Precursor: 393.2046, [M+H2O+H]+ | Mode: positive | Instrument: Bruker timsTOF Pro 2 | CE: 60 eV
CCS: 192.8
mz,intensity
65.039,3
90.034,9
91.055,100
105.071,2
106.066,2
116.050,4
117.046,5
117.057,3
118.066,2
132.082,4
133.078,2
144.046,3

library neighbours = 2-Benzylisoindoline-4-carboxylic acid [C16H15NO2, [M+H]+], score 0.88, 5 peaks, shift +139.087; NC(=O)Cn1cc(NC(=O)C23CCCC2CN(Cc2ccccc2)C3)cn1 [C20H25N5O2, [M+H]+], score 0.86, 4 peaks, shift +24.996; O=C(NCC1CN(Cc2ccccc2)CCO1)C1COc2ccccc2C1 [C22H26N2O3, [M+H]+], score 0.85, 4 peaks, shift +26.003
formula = C20H27ClN4O
fragments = 117.046 C7H5N2+; 91.055 C7H7+; 90.034 C6H4N+
diagnostic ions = 91.055 = benzyl/tropylium
name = 3-(2-chlorophenyl)-1-[5-methyl-1-(3-methylbutyl)-1H-pyrazole-4-carbonyl]piperazine
smiles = Cc1c(C(=O)N2CCNC(c3ccccc3Cl)C2)cnn1CCC(C)C
